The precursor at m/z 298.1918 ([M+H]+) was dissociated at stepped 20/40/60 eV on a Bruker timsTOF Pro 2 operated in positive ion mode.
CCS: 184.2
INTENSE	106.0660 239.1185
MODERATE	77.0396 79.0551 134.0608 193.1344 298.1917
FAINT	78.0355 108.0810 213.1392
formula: C18H23N3O
smiles: Cc1cc(NCc2cccnc2C)ccc1C(=O)NC(C)C
